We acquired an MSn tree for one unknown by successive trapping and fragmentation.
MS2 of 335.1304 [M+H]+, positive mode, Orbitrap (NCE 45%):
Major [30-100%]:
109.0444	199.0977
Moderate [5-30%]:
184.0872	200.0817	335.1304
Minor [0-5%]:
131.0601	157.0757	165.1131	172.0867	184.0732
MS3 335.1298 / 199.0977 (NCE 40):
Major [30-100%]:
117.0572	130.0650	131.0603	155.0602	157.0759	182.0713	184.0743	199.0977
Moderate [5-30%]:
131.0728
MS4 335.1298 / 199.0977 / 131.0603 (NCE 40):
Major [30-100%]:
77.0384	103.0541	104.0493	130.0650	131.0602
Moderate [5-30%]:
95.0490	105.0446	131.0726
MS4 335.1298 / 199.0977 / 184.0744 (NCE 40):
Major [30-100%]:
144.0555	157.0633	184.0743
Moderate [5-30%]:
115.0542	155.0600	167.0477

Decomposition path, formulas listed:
C19H16FN4O+, minus C8H5FO gives C11H11N4+, minus C3H4N2 gives C8H7N2+
C19H16FN4O+, minus C8H5FO gives C11H11N4+, minus CH3 gives C10H8N4+
Formula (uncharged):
C19H15FN4O
Suggested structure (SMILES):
Cn1nccc1-c1cccc(-c2noc(Cc3ccccc3F)n2)c1
Which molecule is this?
5-[(2-FLUOROPHENYL)METHYL]-3-[3-(1-METHYL-1H-PYRAZOL-5-YL)PHENYL]-1,2,4-OXADIAZOLE
